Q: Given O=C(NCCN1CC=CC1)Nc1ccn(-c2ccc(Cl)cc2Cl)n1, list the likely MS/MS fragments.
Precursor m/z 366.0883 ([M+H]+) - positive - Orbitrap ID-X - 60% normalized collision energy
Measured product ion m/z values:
44.0495 445 = C2H6N+, 96.0806 890 = C6H10N+, 151.0183 225, 186.9825 208, 191.0246 212, 210.9827 398 = C9H5Cl2N2+, 219.0198 242, 253.9885 1000 = C10H6Cl2N3O+
